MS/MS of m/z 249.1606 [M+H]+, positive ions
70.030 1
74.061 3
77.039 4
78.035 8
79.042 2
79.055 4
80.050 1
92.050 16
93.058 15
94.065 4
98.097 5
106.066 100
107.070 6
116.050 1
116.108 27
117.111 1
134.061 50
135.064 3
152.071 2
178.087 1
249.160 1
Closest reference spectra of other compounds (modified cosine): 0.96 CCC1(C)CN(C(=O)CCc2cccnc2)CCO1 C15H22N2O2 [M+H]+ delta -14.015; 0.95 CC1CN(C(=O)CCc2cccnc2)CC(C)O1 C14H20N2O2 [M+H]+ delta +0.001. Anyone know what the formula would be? C14H20N2O2. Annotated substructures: amide; pyridine; morpholine. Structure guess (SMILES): CCC1CN(C(=O)CCc2cccnc2)CCO1. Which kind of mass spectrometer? Bruker timsTOF Pro 2. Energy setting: 40 eV.
